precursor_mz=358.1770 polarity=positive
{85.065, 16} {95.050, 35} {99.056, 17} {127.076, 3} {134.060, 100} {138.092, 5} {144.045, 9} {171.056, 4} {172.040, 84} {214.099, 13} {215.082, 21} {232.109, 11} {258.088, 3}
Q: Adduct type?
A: [M+H]+
Q: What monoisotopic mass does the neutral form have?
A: 357.1689
Q: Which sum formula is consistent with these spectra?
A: C19H23N3O4
Q: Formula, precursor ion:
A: C19H24N3O4+
Q: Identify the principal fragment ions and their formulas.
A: 232.109 C12H14N3O2+, 215.082 C12H11N2O2+, 214.099 C12H12N3O+, 172.040 C10H6NO2+, 134.060 C8H8NO+, 99.056 C4H7N2O+, 95.050 C6H7O+, 85.065 C5H9O+
Q: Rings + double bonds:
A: 10
Q: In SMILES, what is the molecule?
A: COC1(CC(=O)N2CCNC(=O)C2Cc2nc3ccccc3o2)CCC1
Q: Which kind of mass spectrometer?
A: Bruker timsTOF Pro 2
Q: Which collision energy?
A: 40 eV
Q: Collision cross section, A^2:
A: 184.5
